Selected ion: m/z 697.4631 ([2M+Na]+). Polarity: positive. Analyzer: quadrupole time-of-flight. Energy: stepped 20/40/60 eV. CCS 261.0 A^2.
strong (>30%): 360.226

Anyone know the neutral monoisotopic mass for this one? 337.2365. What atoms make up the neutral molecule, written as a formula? C18H31N3O3. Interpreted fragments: 360.226 C18H31N3NaO3+.
